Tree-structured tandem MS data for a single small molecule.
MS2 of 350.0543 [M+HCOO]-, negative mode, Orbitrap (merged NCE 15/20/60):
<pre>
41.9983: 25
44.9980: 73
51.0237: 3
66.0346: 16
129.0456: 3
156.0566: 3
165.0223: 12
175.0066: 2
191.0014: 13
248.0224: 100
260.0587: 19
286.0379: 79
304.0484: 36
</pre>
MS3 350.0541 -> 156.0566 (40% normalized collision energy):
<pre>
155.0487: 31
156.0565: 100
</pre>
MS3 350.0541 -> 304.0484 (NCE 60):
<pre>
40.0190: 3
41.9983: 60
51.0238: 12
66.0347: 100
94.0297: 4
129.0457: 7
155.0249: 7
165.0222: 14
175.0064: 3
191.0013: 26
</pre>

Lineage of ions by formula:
C15H13ClN3O5- -(CH2O2)-> C14H11ClN3O3-
1. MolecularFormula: C14H12ClN3O3
2. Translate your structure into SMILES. C1CC(O)C2C(=O)N(c3ccc(C#N)c(Cl)c3C)C(=O)N12
